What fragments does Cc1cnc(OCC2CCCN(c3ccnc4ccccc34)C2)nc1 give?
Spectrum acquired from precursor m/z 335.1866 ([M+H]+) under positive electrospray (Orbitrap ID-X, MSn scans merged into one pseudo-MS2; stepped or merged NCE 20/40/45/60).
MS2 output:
strong (>30%): 335.1860 [C20H23N4O+] 155.0602 [C10H7N2+] 171.0916 [C11H11N2+] 225.1386 [C15H17N2+] 223.1230 [C15H15N2+] 169.0759 [C11H9N2+] 128.0494 [C9H6N+] 157.0759 [C10H9N2+]
medium (5-30%): 129.0572 [C9H7N+] 170.0838 [C11H10N2+] 156.0680 [C10H8N2+] 209.1073 [C14H13N2+]
